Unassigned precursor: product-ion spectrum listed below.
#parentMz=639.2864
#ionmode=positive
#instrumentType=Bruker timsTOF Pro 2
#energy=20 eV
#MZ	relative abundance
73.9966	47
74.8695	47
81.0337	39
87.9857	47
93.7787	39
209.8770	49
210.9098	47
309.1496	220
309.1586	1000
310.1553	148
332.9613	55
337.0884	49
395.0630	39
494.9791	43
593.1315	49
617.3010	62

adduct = [2M+Na]+
fragments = 81.0337 C5H5O+
formula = C14H20N4O4
smiles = CCc1noc(COC2CN(C(=O)C3CC(=O)N(C)C3)C2)n1
